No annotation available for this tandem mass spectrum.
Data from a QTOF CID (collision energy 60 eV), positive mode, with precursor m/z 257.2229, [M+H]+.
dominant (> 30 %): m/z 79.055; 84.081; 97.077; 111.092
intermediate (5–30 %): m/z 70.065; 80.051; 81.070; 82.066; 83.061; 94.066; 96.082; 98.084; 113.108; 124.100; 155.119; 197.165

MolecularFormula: C14H28N2O2. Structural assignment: CC(O)CN1CCN(CC2CCCCO2)CC1C.
